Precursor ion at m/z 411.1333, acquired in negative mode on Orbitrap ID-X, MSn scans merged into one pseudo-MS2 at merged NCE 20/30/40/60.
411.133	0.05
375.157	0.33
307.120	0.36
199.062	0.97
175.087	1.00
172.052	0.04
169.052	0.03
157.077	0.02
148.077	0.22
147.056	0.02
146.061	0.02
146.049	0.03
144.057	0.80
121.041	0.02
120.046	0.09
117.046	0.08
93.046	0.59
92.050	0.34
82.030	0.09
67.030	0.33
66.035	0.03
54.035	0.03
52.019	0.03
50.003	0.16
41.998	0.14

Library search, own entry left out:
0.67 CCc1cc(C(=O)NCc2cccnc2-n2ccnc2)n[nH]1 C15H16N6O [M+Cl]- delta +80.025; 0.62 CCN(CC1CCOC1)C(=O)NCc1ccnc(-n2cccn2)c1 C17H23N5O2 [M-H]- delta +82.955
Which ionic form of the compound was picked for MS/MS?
[M+Cl]-
Neutral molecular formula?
C20H20N6O2
Are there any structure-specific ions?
41.998 = cyanate
Structure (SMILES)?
O=C(NCc1cccnc1-n1ccnc1)Nc1cccc(C(=O)NC2CC2)c1
